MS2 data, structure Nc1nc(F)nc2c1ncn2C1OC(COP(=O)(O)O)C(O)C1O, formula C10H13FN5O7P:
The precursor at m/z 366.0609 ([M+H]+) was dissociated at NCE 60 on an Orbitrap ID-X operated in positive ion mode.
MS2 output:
Intense (over 30%): [134.0459 [C5H4N5+]; 154.0522 [C5H5FN5+]]
Moderate (5 to 30%): [98.9839 [H4O4P+]]
Faint (up to 5%): [69.0332 [C4H5O+]; 97.0281 [C5H5O2+]]
